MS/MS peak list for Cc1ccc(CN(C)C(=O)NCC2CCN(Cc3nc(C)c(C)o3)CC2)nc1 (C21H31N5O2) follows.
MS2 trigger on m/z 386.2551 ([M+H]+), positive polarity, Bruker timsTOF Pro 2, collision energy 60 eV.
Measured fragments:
67.0547 3 = C5H7+; 69.0336 2 = C4H5O+; 77.0389 10 = C6H5+; 79.0545 10 = C6H7+; 82.0652 2 = C5H8N+; 94.0657 6 = C6H8N+; 106.0655 100 = C7H8N+; 108.0810 3 = C7H10N+; 110.0604 54 = C6H8NO+; 110.0969 6 = C7H12N+; 137.1077 17 = C8H13N2+; 141.1027 3 = C7H13N2O+; 153.1028 88 = C8H13N2O+
